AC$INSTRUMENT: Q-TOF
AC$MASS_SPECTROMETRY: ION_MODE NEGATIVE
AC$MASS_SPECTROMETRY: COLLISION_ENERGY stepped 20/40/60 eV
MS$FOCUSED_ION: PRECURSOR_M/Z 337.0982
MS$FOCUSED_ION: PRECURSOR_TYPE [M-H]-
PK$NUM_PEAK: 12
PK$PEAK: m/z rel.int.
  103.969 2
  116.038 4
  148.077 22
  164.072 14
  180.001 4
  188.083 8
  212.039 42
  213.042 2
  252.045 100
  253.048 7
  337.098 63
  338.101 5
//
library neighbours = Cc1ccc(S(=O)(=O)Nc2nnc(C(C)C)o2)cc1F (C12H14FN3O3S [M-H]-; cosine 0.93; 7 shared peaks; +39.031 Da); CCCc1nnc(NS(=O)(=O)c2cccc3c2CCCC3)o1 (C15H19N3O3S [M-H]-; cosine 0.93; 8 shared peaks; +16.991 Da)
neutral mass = 338.1049
candidate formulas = C16H19ClF4O (-1.7 ppm), C14H18N4O4S (+1.8 ppm), C9H13F3N8O3 (-2.3 ppm), C12H20F5O3P (-4.6 ppm), C17H20FO4P (-8.4 ppm); 82 CHNOPSFCl formulas within 10 ppm
formula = C14H18N4O4S
smiles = CCCc1nnc(NS(=O)(=O)c2ccc(C(=O)N(C)C)cc2)o1
